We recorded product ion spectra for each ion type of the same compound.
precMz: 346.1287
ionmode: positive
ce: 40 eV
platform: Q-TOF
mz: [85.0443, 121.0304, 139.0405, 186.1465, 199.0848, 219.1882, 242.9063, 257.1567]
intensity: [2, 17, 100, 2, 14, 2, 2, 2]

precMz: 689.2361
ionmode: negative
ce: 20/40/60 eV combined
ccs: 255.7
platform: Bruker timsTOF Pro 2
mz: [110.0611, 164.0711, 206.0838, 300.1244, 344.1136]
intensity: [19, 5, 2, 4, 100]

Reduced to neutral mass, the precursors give 345.1214 from 346.1287 as [M+H]+, 345.1217 from 689.2361 as [2M-H]-.
Question: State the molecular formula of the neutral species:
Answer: C18H19NO6
Question: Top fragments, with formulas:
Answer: from the [2M-H]- precursor, 344.1136 C18H18NO6-; 300.1244 C17H18NO4-; 164.0711 C9H10NO2-; 110.0611 C6H8NO-
Question: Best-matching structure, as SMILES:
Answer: COc1ccc2c(c1)OCC(C(=O)NCc1cc(C(=O)O)c(C)o1)C2
